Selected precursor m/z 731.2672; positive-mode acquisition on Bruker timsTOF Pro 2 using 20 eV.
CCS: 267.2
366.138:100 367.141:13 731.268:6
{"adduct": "[2M+H]+", "formula": "C18H23NO5S", "precursor_ion": "C36H47N2O10S2+"}
